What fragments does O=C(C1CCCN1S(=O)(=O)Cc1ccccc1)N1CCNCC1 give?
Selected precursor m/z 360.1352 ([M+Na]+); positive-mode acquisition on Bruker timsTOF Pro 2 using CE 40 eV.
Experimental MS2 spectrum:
# abundant, >30%
91.054; 136.060
# less abundant, 5-30%
80.047; 92.047; 92.051; 108.066; 137.072; 148.060; 150.054; 168.048; 204.110; 204.114; 255.105; 360.130
CCS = 181.1
